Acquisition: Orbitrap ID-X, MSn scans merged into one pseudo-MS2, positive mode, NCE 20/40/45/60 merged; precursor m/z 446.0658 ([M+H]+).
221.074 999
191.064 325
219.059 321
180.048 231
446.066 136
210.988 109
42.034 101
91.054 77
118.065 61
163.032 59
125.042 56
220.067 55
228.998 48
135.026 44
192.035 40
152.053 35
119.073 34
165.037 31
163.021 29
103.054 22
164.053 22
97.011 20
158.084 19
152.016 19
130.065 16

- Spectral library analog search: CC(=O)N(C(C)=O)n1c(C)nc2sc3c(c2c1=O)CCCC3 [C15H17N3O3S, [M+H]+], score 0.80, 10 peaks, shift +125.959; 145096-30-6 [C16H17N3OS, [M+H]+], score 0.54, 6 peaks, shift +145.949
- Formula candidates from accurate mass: C17H15ClF3N5O2S (-0.4 ppm), C20H14ClF2N5OS (+2.2 ppm), C15H19F3NO7PS (+3.0 ppm); 155 CHNOPSFCl formulas within 5 ppm
- Molecular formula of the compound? C17H15ClF3N5O2S
- Main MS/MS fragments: 221.074 C11H13N2OS+, 219.059 C11H11N2OS+, 210.988 C6H3ClF3N2O+, 191.064 C10H11N2S+, 163.032 C8H7N2S+
- Compound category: Thienopyrimidines
- Which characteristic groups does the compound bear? amide; thiophene; pyrazole; pyrimidine; trifluoromethyl; aryl chloride
- SMILES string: Cc1nc2sc3c(c2c(=O)n1NC(=O)c1nn(C)c(C(F)(F)F)c1Cl)CCCC3
